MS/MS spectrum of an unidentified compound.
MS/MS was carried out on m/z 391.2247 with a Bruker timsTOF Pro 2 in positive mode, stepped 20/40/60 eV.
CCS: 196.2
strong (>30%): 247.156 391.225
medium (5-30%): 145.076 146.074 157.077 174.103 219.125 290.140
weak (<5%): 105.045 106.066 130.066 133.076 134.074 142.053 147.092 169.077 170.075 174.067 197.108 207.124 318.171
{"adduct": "[M+H]+", "formula": "C22H26N6O", "smiles": "c1(N2CCC(Nc3ccnc4ccccc34)C2)nc(C(=O)N(C)C)nc(C)c1C"}
